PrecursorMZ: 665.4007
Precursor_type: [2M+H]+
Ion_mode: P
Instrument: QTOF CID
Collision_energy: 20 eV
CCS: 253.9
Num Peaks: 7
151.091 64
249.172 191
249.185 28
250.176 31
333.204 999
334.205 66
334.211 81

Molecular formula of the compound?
C16H24N6O2
Precursor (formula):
C32H49N12O4+
Structure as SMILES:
c1(C(=O)N2CCN(C)C(c3nc(C)no3)C2)c(C)n[nH]c1C(C)C
What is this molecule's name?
1-methyl-2-(3-methyl-1,2,4-oxadiazol-5-yl)-4-[3-methyl-5-(propan-2-yl)-1H-pyrazole-4-carbonyl]piperazine
